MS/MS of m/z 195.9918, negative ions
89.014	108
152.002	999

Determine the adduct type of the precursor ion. [M-H]-. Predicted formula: C7H4ClN3O2. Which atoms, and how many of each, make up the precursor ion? C7H3ClN3O2-. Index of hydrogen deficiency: 7. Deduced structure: O=C(O)c1cnc2ncc(Cl)cn12. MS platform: Orbitrap ID-X, MSn scans merged into one pseudo-MS2. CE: merged NCE 20/30/40/60.
